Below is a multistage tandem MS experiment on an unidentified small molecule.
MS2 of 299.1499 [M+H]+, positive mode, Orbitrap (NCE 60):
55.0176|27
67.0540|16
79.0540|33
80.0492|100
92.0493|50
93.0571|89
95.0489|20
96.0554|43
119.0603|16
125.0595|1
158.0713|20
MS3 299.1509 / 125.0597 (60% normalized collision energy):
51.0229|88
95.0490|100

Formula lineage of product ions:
C16H19N4O2+, minus C9H10N4 gives C7H9O2+
{"formula": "C16H18N4O2", "smiles": "O=C(Nc1cnn(Cc2ccncc2)c1)C1CC12CCOC2"}
